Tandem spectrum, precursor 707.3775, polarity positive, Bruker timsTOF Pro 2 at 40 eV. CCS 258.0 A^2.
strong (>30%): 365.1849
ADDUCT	[2M+Na]+
FORMULA	C20H26N2O3
PRECURSOR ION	C40H52N4NaO6+
RDBE	9
